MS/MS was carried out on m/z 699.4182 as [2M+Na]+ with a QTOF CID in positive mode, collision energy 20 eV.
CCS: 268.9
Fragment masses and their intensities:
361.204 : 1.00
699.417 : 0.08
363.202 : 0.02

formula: C17H30N4OS
